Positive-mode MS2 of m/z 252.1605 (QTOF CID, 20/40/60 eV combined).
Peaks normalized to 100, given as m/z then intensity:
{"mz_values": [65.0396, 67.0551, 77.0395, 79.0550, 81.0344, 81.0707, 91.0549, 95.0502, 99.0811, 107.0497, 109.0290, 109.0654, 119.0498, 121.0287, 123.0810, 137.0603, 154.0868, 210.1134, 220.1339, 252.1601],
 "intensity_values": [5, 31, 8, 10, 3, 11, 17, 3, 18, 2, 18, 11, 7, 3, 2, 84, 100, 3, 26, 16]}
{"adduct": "[M+H]+", "formula": "C14H21NO3", "smiles": "COCC(NC(=O)c1occc1C(C)C)C1CC1"}
